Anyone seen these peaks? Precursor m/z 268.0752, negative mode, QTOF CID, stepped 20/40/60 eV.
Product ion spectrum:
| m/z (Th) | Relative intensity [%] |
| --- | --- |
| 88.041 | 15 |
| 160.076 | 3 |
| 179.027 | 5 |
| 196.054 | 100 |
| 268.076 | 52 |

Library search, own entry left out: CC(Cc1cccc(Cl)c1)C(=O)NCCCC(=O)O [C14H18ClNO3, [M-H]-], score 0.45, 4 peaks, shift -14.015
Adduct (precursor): [M-H]-
So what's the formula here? C13H16ClNO3
Main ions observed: 196.054 C10H11ClNO-; 179.027 C10H8ClO-; 160.076 C10H10NO-; 88.041 C3H6NO2-
Rings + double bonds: 6
Compound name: 3-{2-[(3-chlorophenyl)methyl]propanamido}propanoic acid
Best-matching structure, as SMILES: CC(Cc1cccc(Cl)c1)C(=O)NCCC(=O)O
